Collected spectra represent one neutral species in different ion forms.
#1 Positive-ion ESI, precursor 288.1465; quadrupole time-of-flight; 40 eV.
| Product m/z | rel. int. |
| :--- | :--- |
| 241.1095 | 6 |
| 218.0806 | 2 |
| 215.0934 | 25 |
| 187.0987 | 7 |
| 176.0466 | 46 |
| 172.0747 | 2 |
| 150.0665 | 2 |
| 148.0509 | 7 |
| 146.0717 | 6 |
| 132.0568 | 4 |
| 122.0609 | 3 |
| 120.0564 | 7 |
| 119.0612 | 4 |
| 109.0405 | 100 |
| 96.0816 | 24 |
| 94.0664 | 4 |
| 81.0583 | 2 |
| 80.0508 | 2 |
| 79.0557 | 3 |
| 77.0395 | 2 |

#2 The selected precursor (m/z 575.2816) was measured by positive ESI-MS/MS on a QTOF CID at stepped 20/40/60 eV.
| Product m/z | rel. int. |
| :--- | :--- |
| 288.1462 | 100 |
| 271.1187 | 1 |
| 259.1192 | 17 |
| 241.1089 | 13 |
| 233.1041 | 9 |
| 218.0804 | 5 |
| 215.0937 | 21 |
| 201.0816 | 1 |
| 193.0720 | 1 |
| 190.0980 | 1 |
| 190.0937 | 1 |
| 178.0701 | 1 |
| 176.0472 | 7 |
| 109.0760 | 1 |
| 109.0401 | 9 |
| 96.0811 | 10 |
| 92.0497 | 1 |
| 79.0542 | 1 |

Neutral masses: 287.1392 from 288.1465 as [M+H]+, 287.1372 from 575.2816 as [2M+H]+.
- Which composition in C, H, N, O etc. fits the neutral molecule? C14H17N5O2
- Annotate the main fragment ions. from the [2M+H]+ precursor, 288.1462 C14H18N5O2+, 259.1192 C13H15N4O2+, 241.1089 C13H13N4O+, 215.0937 C11H11N4O+, 96.0811 C6H10N+
- Translate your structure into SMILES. Cn1ccc(-c2cc(C(=O)NC3CC4(C3)CC4N)no2)n1
